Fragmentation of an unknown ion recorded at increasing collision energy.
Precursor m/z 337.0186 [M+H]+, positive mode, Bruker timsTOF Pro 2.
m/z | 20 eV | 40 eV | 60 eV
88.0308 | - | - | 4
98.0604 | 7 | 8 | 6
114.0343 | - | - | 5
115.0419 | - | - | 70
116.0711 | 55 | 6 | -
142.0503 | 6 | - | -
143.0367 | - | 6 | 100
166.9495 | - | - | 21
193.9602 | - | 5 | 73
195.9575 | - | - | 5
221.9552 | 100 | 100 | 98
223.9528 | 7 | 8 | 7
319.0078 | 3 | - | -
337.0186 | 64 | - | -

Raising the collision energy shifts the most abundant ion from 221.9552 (C9H5BrNO+) to 143.0367 (C9H5NO+).
{"formula": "C14H13BrN2O3", "smiles": "O=C(O)C1CCN(C(=O)c2c[nH]c3ccc(Br)cc23)C1"}
